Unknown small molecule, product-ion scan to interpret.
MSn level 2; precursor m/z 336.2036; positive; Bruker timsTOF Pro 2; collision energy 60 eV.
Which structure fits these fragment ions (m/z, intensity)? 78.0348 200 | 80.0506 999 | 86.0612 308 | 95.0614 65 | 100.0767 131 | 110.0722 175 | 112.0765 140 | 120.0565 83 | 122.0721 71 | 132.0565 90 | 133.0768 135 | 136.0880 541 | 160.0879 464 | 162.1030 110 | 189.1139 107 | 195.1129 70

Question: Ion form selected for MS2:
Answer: [M+H]+
Question: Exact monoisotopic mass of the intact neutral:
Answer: 335.1957
Question: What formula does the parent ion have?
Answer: C16H26N5O3+
Question: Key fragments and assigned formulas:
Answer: 160.0879 C9H10N3+; 136.0880 C7H10N3+; 133.0768 C8H9N2+; 112.0765 C6H10NO+; 110.0722 C5H8N3+; 86.0612 C4H8NO+; 80.0506 C5H6N+; 78.0348 C5H4N+
Question: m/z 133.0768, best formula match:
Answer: C8H9N2+
Question: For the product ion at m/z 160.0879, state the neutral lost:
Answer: C7H16N2O3
Question: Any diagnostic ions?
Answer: 100.0767 = methylene-morpholinium
Question: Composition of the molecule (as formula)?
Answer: C16H25N5O3
Question: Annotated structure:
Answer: COC1CC(c2nc(C3CC3)n[nH]2)N(CC(=O)N2CCOCC2)C1
